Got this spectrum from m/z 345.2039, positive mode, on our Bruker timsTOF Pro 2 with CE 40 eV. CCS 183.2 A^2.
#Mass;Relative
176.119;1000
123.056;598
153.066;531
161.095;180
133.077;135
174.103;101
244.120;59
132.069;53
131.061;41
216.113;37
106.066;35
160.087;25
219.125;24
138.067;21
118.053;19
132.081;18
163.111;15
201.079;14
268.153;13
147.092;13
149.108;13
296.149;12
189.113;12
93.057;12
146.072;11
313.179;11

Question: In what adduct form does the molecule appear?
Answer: [M+H]+
Question: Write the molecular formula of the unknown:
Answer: C17H24N6O2
Question: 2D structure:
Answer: COCc1nn(C)cc1C(=O)N1CCCC1c1ccc(N(C)C)nn1
Question: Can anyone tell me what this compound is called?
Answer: 6-{1-[3-(methoxymethyl)-1-methyl-1H-pyrazole-4-carbonyl]pyrrolidin-2-yl}-N,N-dimethylpyridazin-3-amine
